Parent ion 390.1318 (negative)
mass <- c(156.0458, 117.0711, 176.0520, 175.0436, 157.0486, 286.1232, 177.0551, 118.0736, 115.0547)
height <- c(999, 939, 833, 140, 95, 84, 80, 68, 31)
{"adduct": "[M-H]-", "formula": "C21H20F3NO3", "fragments": "286.1232 C20H16NO-, 176.0520 C10H7FNO-, 175.0436 C10H6FNO-, 156.0458 C10H6NO-, 117.0711 C9H9-, 115.0547 C9H7-", "groups": "carboxylic acid; amide; benzene ring; pyrrolidine; trifluoromethyl", "name": "rac-(3R,4S)-4-phenyl-1-[2-(3,3,3-trifluoropropyl)benzoyl]pyrrolidine-3-carboxylic acid", "smiles": "O=C(O)C1CN(C(=O)c2ccccc2CCC(F)(F)F)CC1c1ccccc1", "instrument": "Bruker timsTOF Pro 2", "collision_energy": "40 eV", "ccs": "190.6"}
